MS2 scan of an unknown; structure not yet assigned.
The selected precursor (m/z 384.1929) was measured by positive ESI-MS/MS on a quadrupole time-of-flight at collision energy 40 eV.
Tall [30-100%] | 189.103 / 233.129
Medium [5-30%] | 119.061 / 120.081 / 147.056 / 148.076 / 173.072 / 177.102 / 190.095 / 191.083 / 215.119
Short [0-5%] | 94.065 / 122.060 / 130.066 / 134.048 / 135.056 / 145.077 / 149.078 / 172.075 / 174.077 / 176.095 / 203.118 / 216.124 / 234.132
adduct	[M+H]+
formula	C21H25N3O4
smiles	CCCn1c(=O)n(CC(O)COc2ccc(NC(C)=O)cc2)c2ccccc21
name	N-{4-[2-hydroxy-3-(2-oxo-3-propyl-2,3-dihydro-1H-1,3-benzodiazol-1-yl)propoxy]phenyl}acetamide
